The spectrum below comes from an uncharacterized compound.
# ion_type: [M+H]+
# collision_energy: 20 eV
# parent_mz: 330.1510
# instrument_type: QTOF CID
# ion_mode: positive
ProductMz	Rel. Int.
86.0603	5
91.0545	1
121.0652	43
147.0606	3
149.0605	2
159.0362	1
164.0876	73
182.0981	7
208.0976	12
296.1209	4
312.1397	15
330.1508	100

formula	C19H20FNO3
smiles	COc1ccccc1CC(=O)N1CC(O)CC1c1ccc(F)cc1
name	1-[2-(4-fluorophenyl)-4-hydroxypyrrolidin-1-yl]-2-(2-methoxyphenyl)ethan-1-one
